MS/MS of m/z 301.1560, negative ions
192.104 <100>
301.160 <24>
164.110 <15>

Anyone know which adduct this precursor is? [M-H]-. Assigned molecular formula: C17H22N2O3. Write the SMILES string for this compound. O=C(NC(C1CC1)C1CC1)C1CC(=O)N(Cc2ccco2)C1. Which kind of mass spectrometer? Bruker timsTOF Pro 2. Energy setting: 20/40/60 eV combined. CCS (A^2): 176.8.
